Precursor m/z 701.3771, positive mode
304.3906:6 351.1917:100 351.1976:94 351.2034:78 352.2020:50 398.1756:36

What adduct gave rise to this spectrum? [2M+H]+. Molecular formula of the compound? C19H22N6O. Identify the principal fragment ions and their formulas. 351.1917 C19H23N6O+. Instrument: Bruker timsTOF Pro 2. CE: 40 eV. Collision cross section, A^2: 248.7.
